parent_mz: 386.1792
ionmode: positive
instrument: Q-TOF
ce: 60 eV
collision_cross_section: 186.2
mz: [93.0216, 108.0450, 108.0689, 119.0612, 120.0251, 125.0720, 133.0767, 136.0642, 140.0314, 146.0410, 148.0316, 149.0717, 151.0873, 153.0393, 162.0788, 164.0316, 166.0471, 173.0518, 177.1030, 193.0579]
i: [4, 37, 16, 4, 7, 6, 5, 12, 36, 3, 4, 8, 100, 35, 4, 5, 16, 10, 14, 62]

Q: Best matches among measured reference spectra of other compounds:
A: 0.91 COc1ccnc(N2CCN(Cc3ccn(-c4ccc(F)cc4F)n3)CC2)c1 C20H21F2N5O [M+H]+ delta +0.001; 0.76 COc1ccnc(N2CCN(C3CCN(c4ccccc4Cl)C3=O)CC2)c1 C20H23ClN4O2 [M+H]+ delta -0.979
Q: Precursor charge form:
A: [M+H]+
Q: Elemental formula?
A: C20H21F2N5O
Q: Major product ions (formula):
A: 193.0579 C10H7F2N2+, 177.1030 C10H13N2O+, 151.0873 C8H11N2O+, 149.0717 C8H9N2O+, 108.0450 C6H6NO+
Q: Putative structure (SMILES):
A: COc1ccnc(N2CCN(Cc3ccn(-c4c(F)cccc4F)n3)CC2)c1
Q: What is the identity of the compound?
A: 1-{[1-(2,6-difluorophenyl)-1H-pyrazol-3-yl]methyl}-4-(4-methoxypyridin-2-yl)piperazine
